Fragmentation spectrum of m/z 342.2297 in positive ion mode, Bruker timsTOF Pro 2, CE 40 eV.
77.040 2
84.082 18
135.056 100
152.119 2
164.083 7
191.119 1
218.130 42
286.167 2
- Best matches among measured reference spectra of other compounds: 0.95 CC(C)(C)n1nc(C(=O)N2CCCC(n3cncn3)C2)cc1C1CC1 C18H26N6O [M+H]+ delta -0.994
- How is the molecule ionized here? [M+H]+
- Formula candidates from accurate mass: C19H27N5O (+2.5 ppm), C18H31NO5 (+6.4 ppm), C16H33F2NO2S (+7.1 ppm), C13H32ClN5O3 (+9.0 ppm); 17 CHNOPSFCl formulas within 10 ppm
- Formula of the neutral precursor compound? C19H27N5O
- Which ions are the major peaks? 218.130 C12H16N3O+; 135.056 C7H7N2O+; 84.082 C5H10N+
- Which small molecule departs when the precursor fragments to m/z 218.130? C7H12N2
- Tentative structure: CC(C)(C)n1nc(C2CC2)cc1C(=O)N1CCCC(n2cccn2)C1
